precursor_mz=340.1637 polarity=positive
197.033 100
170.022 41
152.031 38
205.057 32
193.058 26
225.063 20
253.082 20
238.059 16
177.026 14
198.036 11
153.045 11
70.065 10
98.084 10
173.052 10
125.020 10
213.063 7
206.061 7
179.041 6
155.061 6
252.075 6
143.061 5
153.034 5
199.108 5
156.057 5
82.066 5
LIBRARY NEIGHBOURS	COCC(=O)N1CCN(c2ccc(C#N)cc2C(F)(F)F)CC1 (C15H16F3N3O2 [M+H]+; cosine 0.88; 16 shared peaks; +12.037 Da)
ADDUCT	[M+H]+
CANDIDATE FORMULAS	C14H21F4N3O2 (-1.7 ppm), C17H20F3N3O (+1.7 ppm), C9H22ClN9O3 (+8.9 ppm); 41 CHNOPSFCl formulas within 10 ppm
FORMULA	C17H20F3N3O
FRAGMENTS	225.063 C11H8F3N2+, 205.057 C11H7F2N2+, 197.033 C9H4F3N2+, 170.022 C8H3F3N+, 152.031 C8H4F2N+
SMILES	N#Cc1cc(N2CCN(CC3CCOC3)CC2)ccc1C(F)(F)F
INSTRUMENT	Bruker timsTOF Pro 2
COLLISION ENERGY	60 eV
CCS	178.4
